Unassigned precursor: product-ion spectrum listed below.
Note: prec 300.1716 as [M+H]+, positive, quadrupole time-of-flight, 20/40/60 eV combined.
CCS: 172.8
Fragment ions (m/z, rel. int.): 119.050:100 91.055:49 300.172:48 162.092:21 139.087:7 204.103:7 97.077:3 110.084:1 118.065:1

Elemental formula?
C17H21N3O2
SMILES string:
Cc1ccccc1C(=O)N1CCOCC1c1c(C)n[nH]c1C
